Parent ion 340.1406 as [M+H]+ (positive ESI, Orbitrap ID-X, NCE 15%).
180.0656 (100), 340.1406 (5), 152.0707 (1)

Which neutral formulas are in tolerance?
C9H19ClFN9O2 (-0.3 ppm), C17H17N5O3 (+0.5 ppm), C13H22FNO8 (+1.1 ppm), C14H24ClF2N3S (-4.2 ppm), C12H26ClN5S2 (+4.4 ppm); 24 CHNOPSFCl formulas within 5 ppm
Give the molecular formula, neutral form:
C17H17N5O3
Can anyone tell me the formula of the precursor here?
C17H18N5O3+
Connectivity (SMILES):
COc1cn(CC(=O)Nc2cccc(-c3ncn[nH]3)c2)c(C)cc1=O
